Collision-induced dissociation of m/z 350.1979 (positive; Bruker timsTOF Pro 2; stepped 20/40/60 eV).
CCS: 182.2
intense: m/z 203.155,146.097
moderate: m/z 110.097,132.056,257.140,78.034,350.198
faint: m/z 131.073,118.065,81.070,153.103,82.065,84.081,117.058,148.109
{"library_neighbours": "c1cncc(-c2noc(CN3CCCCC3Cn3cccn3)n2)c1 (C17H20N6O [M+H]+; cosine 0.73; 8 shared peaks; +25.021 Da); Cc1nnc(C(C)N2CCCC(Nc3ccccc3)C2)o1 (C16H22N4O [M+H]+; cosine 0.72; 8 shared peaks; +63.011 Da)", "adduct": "[M+H]+", "candidate_formulas": "C20H23N5O (+1.0 ppm), C18H28N3O2P (-3.7 ppm), C15H23F4N5 (+4.8 ppm); 31 CHNOPSFCl formulas within 10 ppm", "formula": "C20H23N5O", "smiles": "CC(c1nc(-c2cccnc2)no1)N1CCC(Nc2ccccc2)CC1"}
